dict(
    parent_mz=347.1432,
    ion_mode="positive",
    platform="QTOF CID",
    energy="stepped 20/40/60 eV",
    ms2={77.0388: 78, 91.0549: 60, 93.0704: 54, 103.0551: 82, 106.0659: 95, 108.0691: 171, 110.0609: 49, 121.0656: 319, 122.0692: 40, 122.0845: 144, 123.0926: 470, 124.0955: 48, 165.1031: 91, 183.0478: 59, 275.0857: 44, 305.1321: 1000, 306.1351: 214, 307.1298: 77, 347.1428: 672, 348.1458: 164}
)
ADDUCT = [M+H]+
NEUTRAL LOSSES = C2H2O (ketene) to 305.1321
FORMULA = C18H22N2O3S
SMILES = CC(=O)N(C)c1cccc(NC(C)c2ccc(S(C)(=O)=O)cc2)c1
